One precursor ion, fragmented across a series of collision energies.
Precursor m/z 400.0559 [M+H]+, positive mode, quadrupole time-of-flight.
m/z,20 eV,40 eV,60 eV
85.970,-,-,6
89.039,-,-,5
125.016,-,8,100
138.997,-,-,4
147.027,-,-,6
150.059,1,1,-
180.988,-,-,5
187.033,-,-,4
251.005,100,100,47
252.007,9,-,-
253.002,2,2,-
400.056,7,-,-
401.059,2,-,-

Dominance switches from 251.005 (C11H8ClN2OS+) to 125.016 (C7H6Cl+) across the collision energy range.
- Give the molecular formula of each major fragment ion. 251.005 C11H8ClN2OS+, 125.016 C7H6Cl+
- Suggest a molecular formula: C16H18ClN3O3S2
- SMILES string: CC1CN(C(=O)Nc2ncc(Cc3ccccc3Cl)s2)CCS1(=O)=O
